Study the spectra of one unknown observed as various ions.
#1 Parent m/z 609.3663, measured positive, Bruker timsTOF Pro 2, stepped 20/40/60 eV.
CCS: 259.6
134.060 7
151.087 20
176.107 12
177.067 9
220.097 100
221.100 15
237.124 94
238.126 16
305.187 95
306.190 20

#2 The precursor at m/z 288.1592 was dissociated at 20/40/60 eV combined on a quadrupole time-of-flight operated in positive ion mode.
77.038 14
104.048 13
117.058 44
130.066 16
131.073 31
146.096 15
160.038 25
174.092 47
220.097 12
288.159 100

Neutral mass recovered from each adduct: 304.1795 from 609.3663 as [2M+H]+; 304.1785 from 288.1592 as [M+H-NH3]+.
{"formula": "C17H24N2O3", "fragments": "from the [2M+H]+ precursor, 305.187 C17H25N2O3+; 237.124 C12H17N2O3+; 220.097 C12H14NO3+; 176.107 C11H14NO+; 151.087 C8H11N2O+", "smiles": "CCC(OC1CCCC1)C(=O)Nc1cc(C(N)=O)ccc1C"}
